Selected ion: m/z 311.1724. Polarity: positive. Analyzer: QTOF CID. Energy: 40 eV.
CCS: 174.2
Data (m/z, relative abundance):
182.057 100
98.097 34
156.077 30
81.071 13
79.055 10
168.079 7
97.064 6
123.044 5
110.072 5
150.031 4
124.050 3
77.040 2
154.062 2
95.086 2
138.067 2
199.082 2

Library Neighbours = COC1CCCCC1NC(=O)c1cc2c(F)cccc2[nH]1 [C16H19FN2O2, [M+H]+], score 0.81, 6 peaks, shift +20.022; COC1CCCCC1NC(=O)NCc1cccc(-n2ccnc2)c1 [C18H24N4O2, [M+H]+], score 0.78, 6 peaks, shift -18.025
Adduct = [M+H]+
Neutral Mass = 310.1641
Candidate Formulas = C14H28ClFN2S (+1.8 ppm), C14H22N4O4 (+3.3 ppm), C13H26O8 (+7.6 ppm), C15H23FN4S (+7.7 ppm); 24 CHNOPSFCl formulas within 10 ppm
Formula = C14H22N4O4
Precursor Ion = C14H23N4O4+
Smiles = COCCC1(CNC(=O)Nc2cc(C(=O)OC)n(C)n2)CC1
